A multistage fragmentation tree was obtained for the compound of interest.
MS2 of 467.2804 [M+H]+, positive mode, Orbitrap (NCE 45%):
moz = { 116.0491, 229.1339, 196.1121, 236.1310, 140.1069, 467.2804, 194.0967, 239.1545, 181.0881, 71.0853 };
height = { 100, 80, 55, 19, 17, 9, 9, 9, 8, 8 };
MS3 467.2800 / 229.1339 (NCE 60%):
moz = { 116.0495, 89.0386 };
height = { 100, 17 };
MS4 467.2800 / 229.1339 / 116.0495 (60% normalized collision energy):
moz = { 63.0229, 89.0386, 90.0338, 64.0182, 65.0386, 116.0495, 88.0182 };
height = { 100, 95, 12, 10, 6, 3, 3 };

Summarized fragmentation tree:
C30H35N4O+, minus C16H18N2 gives C14H17N2O+, minus C6H11NO gives C8H6N+
- Formula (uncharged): C30H34N4O
- What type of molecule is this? Diazinanes / Piperazines
- Best-matching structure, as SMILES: N#Cc1ccc(CNC(=O)CCCCCN2CCN(c3ccccc3-c3ccccc3)CC2)cc1
